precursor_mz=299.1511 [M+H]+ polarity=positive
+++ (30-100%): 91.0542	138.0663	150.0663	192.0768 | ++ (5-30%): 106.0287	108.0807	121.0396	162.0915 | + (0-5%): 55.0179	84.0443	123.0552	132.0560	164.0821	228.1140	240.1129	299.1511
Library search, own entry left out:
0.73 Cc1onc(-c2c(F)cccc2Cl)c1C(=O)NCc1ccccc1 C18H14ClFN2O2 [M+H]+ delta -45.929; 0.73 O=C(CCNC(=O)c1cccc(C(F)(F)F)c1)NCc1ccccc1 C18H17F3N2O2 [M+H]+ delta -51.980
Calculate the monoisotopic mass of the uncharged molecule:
298.1430
Molecular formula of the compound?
C16H18N4O2
Annotate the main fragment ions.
192.0768 C9H10N3O2+; 150.0663 C7H8N3O+; 138.0663 C6H8N3O+; 106.0287 C6H4NO+; 91.0542 C7H7+
DBE:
10
Class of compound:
Pyridines and derivatives / Pyridinecarboxylic acids and derivatives
Which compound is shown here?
Nialamide
Connectivity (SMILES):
O=C(CCNNC(=O)c1ccncc1)NCc1ccccc1
Instrument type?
Orbitrap ID-X
Collision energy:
30% (normalized)
